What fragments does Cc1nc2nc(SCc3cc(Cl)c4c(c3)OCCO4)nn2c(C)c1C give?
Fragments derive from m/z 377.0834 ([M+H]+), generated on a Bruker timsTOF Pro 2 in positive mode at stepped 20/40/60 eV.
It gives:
91.0546 0.06
111.0000 0.03
138.9954 0.02
155.0263 0.09
157.0059 0.19
165.0110 0.06
183.0218 1.00
214.9936 0.02
377.0843 0.56
